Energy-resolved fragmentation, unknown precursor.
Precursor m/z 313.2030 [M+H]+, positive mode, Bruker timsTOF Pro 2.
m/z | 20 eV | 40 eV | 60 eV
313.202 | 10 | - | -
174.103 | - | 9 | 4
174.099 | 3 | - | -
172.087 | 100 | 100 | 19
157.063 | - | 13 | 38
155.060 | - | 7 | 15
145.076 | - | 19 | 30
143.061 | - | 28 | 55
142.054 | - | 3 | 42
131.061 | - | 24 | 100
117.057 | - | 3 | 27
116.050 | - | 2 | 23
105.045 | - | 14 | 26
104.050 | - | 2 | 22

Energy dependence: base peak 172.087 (C10H10N3+) at low CE -> 131.061 (C8H7N2+) at high CE.
Q: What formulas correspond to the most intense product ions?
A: 172.087 C10H10N3+, 155.060 C10H7N2+, 143.061 C9H7N2+, 142.054 C9H6N2+, 131.061 C8H7N2+, 105.045 C6H5N2+
Q: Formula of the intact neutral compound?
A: C18H24N4O
Q: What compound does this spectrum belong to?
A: 9-{[1-methyl-3-(pyridin-3-yl)-1H-pyrazol-4-yl]methyl}-6-oxa-9-azaspiro[3.6]decane
Q: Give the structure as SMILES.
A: Cn1cc(CN2CCOCC3(CCC3)C2)c(-c2cccnc2)n1
